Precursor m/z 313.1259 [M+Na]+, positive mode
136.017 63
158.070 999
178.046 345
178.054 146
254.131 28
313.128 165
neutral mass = 290.1379
formula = C14H18N4O3
name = 2-{[(6-cyclopropylpyridazin-3-yl)carbamoyl]amino}ethyl cyclopropanecarboxylate
smiles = O=C(NCCOC(=O)C1CC1)Nc1ccc(C2CC2)nn1
instrument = Bruker timsTOF Pro 2
collision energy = 20 eV
ccs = 175.5
